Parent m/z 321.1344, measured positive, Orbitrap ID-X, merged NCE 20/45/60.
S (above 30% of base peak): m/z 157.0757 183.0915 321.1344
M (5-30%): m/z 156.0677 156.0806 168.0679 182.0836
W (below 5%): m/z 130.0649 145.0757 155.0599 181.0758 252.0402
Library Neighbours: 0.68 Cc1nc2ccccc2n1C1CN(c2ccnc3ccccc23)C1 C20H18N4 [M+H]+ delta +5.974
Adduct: [M+H]+
Formula: C18H16N4O2
Fragments: 183.0915 C12H11N2+, 182.0836 C12H10N2+, 168.0679 C11H8N2+, 157.0757 C10H9N2+, 156.0806 C11H10N+, 156.0677 C10H8N2+, 155.0599 C10H7N2+, 130.0649 C9H8N+
Smiles: C1(Oc2ccnc(C(N)=O)c2)CN(c2ccnc3ccccc23)C1
